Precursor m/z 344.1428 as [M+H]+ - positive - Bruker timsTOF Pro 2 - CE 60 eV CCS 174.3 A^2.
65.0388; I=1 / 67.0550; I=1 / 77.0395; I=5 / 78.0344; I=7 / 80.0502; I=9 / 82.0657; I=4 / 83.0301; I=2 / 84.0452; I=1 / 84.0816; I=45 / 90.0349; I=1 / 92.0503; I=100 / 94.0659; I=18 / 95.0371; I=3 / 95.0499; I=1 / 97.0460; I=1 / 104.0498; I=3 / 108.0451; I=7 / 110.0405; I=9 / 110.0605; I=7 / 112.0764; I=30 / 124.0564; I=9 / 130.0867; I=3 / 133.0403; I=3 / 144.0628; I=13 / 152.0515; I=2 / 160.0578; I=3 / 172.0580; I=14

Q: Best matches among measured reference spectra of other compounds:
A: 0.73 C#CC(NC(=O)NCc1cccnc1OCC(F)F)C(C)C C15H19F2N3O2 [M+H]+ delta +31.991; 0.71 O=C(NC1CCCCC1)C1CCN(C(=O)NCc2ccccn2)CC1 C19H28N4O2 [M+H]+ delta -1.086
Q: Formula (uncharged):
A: C15H19F2N3O4
Q: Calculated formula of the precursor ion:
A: C15H20F2N3O4+
Q: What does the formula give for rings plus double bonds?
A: 7
Q: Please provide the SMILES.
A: O=C(O)C1CCN(C(=O)NCc2cccnc2OCC(F)F)CC1
